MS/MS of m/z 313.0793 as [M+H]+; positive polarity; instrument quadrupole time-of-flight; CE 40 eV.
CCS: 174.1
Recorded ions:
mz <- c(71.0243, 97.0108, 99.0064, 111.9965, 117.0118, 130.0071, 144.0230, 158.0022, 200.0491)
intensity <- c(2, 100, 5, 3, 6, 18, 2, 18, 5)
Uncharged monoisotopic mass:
312.0715
State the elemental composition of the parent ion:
C12H17N4O2S2+
Assigned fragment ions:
158.0022 C4H4N3O2S+, 130.0071 C3H4N3OS+, 97.0108 C5H5S+
m/z 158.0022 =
C4H4N3O2S+
Anyone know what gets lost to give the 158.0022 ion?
C8H13NS
Chemical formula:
C12H16N4O2S2
Equivalents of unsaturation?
7
Substructure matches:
amide; phenol; thioether; thiophene
Structure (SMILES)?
s1cccc1CNC(=O)CSc1nnc(O)n1CCC
